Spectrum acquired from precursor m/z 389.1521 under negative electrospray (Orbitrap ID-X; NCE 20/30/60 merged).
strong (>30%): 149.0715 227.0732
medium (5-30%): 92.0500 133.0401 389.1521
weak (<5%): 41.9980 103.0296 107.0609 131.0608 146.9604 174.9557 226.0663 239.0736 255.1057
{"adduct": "[M-H]-", "neutral_mass": "390.1604", "fragments": "239.0736 C13H8FN4-, 227.0732 C12H8FN4-, 149.0715 C8H9N2O-, 133.0401 C7H5N2O-, 92.0500 C6H6N-", "formula": "C21H19FN6O", "groups": "amide, aniline nitrogen, benzene ring, pyridine, imidazole, aryl fluoride", "smiles": "n12ccncc1nc(-c1ccc(F)cc1)c2NCCC(=O)NCc1ccccn1", "name": "3-{[2-(4-FLUOROPHENYL)IMIDAZO[1,2-A]PYRAZIN-3-YL]AMINO}-N-[(PYRIDIN-2-YL)METHYL]PROPANAMIDE"}
